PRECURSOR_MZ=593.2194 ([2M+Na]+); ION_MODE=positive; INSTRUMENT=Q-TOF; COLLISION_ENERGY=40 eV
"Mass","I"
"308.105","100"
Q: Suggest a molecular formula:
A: C12H19N3O3S
